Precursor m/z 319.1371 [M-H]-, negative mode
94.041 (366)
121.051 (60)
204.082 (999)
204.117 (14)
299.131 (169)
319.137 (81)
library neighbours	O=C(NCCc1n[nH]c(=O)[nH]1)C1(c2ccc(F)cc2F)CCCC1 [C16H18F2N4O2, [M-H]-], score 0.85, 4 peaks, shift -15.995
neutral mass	320.1449
formula	C16H18F2N4O
fragments	299.131 C16H16FN4O-; 121.051 C5H5N4-; 94.041 C4H4N3-
smiles	CC(NC(=O)C1(c2ccc(F)cc2F)CCCC1)c1ncn[nH]1
instrument	Orbitrap ID-X
collision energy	NCE 15%
